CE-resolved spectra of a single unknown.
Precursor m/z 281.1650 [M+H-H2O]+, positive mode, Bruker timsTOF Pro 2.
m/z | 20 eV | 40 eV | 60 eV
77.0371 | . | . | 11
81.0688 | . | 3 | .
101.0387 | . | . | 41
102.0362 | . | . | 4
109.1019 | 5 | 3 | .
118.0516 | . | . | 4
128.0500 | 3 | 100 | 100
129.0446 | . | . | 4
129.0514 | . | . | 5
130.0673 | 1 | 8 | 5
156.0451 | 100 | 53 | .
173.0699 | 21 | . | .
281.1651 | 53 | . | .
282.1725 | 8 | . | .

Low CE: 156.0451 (C10H6NO+) most intense. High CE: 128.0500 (C9H6N+) most intense.
- Fragment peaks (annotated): 173.0699 C10H9N2O+; 156.0451 C10H6NO+; 128.0500 C9H6N+; 77.0371 C6H5+
- Determine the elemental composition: C18H22N2O2
- Resolved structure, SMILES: O=C(NCC1(O)CCCCCC1)c1cccc2ncccc12
